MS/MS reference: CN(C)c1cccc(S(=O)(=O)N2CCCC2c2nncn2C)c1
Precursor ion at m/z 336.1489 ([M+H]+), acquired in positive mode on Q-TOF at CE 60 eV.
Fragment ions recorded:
        peak          m/z     Relative   assignment
===================================================
           1      77.0398           63        C6H5+
           2      79.0554           27        C6H7+
           3      80.0512            6
           4      84.0569            9      C3H6N3+
           5      91.0553           40        C7H7+
           6      92.0503           10
           7      93.0713           14
           8     103.0555           14        C8H7+
           9     104.0506           35       C7H6N+
          10     105.0581           69       C7H7N+
          11     118.0662           18       C8H8N+
          12     119.0739           14       C8H9N+
          13     120.0818          100      C8H10N+
          14     123.0557            4
          15     138.0789            6
          16     139.0876            9
          17     140.0957            4
          18     153.1027            6
          19     173.1084            9
          20     189.1391            5
